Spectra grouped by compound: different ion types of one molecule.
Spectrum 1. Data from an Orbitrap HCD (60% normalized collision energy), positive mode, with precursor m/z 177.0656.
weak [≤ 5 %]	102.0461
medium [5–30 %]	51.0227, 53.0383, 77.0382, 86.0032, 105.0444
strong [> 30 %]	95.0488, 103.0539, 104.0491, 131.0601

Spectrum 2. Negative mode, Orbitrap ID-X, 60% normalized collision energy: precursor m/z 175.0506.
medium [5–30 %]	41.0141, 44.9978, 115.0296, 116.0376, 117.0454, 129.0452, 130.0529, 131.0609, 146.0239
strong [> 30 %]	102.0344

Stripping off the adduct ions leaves 176.0583 from 177.0656 as [M+H]+, 176.0579 from 175.0506 as [M-H]-.
Question: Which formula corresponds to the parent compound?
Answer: C9H8N2O2
Question: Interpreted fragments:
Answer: from the [M-H]- precursor, 131.0609 C8H7N2-, 130.0529 C8H6N2-, 117.0454 C7H5N2-, 115.0296 C7H3N2-, 102.0344 C7H4N-
Question: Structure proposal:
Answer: O=C(O)Cn1ncc2ccccc21
